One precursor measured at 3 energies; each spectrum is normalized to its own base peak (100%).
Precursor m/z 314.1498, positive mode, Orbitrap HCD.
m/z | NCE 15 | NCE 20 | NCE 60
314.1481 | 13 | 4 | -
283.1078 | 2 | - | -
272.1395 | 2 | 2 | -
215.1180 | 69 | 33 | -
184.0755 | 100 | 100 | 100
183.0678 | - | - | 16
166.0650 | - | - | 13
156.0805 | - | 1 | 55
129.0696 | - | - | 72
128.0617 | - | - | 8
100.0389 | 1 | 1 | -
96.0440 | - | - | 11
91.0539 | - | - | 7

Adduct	[M+H]+
Fragments	215.1180 C13H15N2O+, 184.0755 C12H10NO+, 183.0678 C12H9NO+, 166.0650 C12H8N+, 156.0805 C11H10N+, 96.0440 C5H6NO+
Formula	C17H19N3O3
Smiles	CC(=O)NCC(=O)N(C)Cc1cccnc1Oc1ccccc1
Name	2-ACETAMIDO-N-METHYL-N-[(2-PHENOXYPYRIDIN-3-YL)METHYL]ACETAMIDE
